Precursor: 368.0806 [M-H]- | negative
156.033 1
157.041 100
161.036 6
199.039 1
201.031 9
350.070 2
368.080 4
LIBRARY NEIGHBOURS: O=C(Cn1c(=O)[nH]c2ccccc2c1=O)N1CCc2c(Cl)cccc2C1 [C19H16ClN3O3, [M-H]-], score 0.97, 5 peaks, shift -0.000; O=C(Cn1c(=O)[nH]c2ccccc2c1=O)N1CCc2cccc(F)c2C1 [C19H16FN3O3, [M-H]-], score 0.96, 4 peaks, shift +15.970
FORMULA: C19H16ClN3O3
SMILES: O=C(Cn1c(=O)[nH]c2ccccc2c1=O)N1CCc2ccc(Cl)cc2C1
INSTRUMENT: Bruker timsTOF Pro 2
COLLISION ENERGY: 40 eV
CCS: 180.1
